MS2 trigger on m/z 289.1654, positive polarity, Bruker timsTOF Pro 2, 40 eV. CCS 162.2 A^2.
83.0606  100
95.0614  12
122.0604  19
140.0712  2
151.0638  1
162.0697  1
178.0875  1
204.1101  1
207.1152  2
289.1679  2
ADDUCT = [M+H]+
CANDIDATE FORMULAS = C10H21ClN8 (+1.2 ppm), C15H20N4O2 (-1.7 ppm), C7H22ClFN8O (-2.7 ppm); 17 CHNOPSFCl formulas within 10 ppm
FORMULA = C15H20N4O2
PRECURSOR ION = C15H21N4O2+
FRAGMENTS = 122.0604 C7H8NO+; 95.0614 C5H7N2+; 83.0606 C4H7N2+
SMILES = COc1ccc(C2OCCC2NCc2cncn2C)cn1
